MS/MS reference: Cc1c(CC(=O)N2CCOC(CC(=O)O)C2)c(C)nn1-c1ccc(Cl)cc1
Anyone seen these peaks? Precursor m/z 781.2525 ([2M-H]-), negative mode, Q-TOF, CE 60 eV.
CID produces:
(144.0669 | 100), (176.0233 | 4), (176.0275 | 3), (219.0688 | 56), (306.1012 | 6), (390.1224 | 44)
